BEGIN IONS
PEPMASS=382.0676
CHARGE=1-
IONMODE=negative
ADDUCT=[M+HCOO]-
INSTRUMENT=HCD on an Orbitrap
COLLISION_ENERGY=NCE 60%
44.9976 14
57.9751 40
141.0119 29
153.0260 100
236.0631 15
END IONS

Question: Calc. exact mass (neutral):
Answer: 337.0697
Question: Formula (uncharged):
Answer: C15H13F2N3O2S
Question: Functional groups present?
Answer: amide; thioether; benzene ring; pyrimidine; aryl fluoride
Question: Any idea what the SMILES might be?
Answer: c1c(NC(=O)CC2CSc3nc(C)cc(=O)n32)ccc(F)c1F
